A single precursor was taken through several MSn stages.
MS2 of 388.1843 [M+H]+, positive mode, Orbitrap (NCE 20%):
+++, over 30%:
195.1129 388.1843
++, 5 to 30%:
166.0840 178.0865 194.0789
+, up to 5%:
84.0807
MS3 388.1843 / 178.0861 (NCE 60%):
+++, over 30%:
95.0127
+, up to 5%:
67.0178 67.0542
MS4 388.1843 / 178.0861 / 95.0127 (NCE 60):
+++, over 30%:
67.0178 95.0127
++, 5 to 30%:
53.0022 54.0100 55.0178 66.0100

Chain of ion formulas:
C18H25F3N3O3+, minus C8H13F3N2O gives C10H12NO2+, minus C5H9N gives C5H3O2+
Formula	C18H24F3N3O3
Smiles	O=C(NC1CCN(C(=O)c2ccoc2)CC1)C1CCCN(CC(F)(F)F)C1
